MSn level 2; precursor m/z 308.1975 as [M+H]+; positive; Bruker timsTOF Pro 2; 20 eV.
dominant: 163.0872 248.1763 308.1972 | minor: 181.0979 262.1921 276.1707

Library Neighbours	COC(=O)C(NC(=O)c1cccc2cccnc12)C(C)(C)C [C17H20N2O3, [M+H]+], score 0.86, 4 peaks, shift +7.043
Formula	C16H25N3O3
Fragments	248.1763 C14H22N3O+; 163.0872 C9H11N2O+
Smiles	COC(=O)C(NC(=O)c1nc(C)n2c1CCCC2)C(C)(C)C
